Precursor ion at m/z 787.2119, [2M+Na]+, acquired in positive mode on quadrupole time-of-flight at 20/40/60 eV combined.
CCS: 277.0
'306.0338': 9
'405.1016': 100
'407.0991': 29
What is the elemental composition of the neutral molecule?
C18H23ClN2O3S
